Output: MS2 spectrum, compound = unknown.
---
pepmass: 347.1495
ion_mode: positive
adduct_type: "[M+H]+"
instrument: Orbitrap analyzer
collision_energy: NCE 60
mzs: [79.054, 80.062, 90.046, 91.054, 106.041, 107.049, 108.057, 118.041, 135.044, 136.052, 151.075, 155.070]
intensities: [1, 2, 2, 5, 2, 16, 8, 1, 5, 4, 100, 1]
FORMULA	C19H22O6
NP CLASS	Shikimates and Phenylpropanoids > Flavonoids > Chalcones
NAME	3-(3,4-dimethoxyphenyl)-1-(2-hydroxy-4,6-dimethoxyphenyl)propan-1-one
SMILES	COc1cc(O)c(C(=O)CCc2ccc(OC)c(OC)c2)c(OC)c1
